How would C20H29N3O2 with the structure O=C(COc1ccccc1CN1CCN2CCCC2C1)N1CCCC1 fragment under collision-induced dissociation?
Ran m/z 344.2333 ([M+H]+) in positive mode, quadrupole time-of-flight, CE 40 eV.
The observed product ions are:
+++ (30-100%)	121.066 [C8H9O+] / 190.123 [C12H16NO+] / 112.076 [C6H10NO+]
++ (5-30%)	84.081 [C5H10N+] / 91.055 [C7H7+] / 218.118 [C13H16NO2+] / 70.065 [C4H8N+] / 344.233 [C20H30N3O2+] / 125.108 [C7H13N2+] / 93.070 [C7H9+]
+ (0-5%)	83.073 [C5H9N+] / 82.066 [C5H8N+] / 96.081 [C6H10N+]
